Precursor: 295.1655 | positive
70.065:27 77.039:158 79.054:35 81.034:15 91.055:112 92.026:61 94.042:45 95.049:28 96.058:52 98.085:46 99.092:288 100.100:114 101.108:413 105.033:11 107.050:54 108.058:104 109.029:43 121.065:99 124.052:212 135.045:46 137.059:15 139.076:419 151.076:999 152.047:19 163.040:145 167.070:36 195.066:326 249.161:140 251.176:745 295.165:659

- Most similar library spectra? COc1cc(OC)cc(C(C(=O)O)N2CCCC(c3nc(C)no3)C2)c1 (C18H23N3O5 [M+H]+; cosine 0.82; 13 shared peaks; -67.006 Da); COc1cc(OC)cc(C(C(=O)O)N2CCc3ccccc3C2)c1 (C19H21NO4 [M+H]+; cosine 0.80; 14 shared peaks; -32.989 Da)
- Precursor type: [M+H]+
- Exact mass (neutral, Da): 294.1580
- Assigned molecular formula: C15H22N2O4
- Which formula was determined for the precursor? C15H23N2O4+
- Annotated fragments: 251.176 C14H23N2O2+, 195.066 C10H11O4+, 151.076 C9H11O2+, 139.076 C8H11O2+, 124.052 C7H8O2+, 101.108 C5H13N2+, 99.092 C5H11N2+, 77.039 C6H5+
- Losses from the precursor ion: CO2 (carbon dioxide) to 251.176
- Structure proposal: COc1cc(OC)cc(C(C(=O)O)N2CCN(C)CC2)c1
- Instrument: Bruker timsTOF Pro 2
- CE: 20/40/60 eV combined
- Collision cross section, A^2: 170.5
